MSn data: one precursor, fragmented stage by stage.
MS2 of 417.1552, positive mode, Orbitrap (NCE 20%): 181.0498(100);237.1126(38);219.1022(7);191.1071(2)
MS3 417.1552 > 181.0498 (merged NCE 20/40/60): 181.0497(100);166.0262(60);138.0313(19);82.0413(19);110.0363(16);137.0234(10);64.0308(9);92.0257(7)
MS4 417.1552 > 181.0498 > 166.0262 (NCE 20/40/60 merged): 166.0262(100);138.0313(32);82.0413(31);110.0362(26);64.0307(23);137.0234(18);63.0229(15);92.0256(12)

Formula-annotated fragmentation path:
C22H25O8+ -(C13H16O4)-> C9H9O4+ -(CH3)-> C8H6O4+
Which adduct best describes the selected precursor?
[M+H]+
Chemical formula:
C22H24O8
Class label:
Azaphilones
Propose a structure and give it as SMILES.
CC=CC1=CC2=C(CO1)C(=O)C(C)(O)C(OC(=O)c1c(O)cc(OC)c(O)c1C)C2
